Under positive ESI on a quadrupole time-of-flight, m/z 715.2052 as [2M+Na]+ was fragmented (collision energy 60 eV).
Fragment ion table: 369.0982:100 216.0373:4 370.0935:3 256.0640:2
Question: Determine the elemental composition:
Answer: C14H17F3N4OS
